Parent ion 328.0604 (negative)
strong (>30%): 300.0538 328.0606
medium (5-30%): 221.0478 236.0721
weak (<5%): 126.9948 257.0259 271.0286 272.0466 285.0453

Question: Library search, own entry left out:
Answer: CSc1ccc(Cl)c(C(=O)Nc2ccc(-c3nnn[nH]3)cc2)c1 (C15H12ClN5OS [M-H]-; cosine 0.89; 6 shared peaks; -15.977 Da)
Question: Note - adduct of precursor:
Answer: [M-H]-
Question: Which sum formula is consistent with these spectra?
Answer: C15H12ClN5O2
Question: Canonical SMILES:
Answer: COc1ccc(C(=O)Nc2cccc(-c3nnn[nH]3)c2)c(Cl)c1
Question: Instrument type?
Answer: Bruker timsTOF Pro 2
Question: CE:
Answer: 20 eV
Question: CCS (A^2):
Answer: 197.7
